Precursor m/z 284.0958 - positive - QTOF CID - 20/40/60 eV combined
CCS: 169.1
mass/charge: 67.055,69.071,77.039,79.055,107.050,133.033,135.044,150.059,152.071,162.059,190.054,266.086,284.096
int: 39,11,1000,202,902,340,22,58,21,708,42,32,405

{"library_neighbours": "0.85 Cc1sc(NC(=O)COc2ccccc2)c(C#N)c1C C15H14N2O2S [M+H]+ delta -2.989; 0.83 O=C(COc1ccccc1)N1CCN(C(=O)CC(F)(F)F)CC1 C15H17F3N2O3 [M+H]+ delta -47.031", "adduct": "[M+H]+", "candidate_formulas": "C13H17NO4S (+2.5 ppm), C6H12ClF2N9 (+4.6 ppm), C10H15F2NO6 (+6.3 ppm); 25 CHNOPSFCl formulas within 10 ppm", "formula": "C13H17NO4S", "fragments": "190.054 C7H12NO3S+, 162.059 C6H12NO2S+, 150.059 C5H12NO2S+, 133.033 C5H9O2S+, 107.050 C7H7O+, 79.055 C6H7+, 77.039 C6H5+, 67.055 C5H7+", "smiles": "O=C(COc1ccccc1)NC1CCS(=O)(=O)CC1"}
